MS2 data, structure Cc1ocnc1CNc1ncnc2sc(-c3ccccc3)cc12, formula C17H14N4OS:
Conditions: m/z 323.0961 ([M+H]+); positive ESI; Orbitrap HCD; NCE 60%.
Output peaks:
43.0178[34]; 69.0332[53]; 96.0441[100]; 114.0547[4]; 140.0493[5]; 168.0681[4]; 174.0371[3]; 186.0371[4]; 201.0480[3]; 211.0325[46]; 228.0590[57]; 229.0431[2]
